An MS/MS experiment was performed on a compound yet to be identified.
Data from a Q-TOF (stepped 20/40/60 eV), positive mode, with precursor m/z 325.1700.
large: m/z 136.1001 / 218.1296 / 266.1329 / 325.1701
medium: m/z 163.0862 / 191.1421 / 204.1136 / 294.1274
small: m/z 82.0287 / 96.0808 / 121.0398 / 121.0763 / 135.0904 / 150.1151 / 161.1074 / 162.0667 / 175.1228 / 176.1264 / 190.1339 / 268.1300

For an [M+H]+ ion, the uncharged species has mass 325.1700 - 1.0073 = 324.1627 Da.
10 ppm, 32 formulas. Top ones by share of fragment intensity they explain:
C10H19F3N8O -2.1 ppm, 88%
C15H24N4O2S +2.2 ppm, 98%
C10H25ClN8S +4.9 ppm, 83%
C15H21FN4O3 +9.1 ppm, 96%
C15H24N4O2S accounts for the largest share of fragment intensity and is selected (+2.2 ppm, RDBE 6).
Which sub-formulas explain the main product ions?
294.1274 C14H20N3O2S+, loss of methylamine (CH5N)
266.1329 C13H20N3OS+, loss of C2H5NO
218.1296 C12H16N3O+, loss of C3H9NOS
204.1136 C11H14N3O+, loss of C4H11NOS
163.0862 C9H11N2O+, loss of C6H14N2OS
136.1001 C8H12N2+, loss of C7H13N2O2S
121.0398 C6H5N2O+, loss of C9H20N2OS
Note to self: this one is CC1CCn2c(C(=O)NC(CCSC)C(=O)NC)cnc2C1, C15H24N4O2S.
